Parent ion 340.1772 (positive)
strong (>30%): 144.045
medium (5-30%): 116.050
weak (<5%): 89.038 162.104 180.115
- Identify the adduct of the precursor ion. [M+H]+
- Formula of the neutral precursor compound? C18H21N5O2
- Give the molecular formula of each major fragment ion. 162.104 C9H12N3+; 144.045 C9H6NO+; 116.050 C8H6N+
- Interpret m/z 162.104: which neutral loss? C9H10N2O2
- Substructures: amide, alcohol, benzene ring, indole
- Which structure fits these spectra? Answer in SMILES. Cn1cnnc1C1CC(O)C(CNC(=O)c2ccc3cc[nH]c3c2)C1
- Instrument: Bruker timsTOF Pro 2
- Which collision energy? 40 eV
- Collision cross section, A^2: 184.3
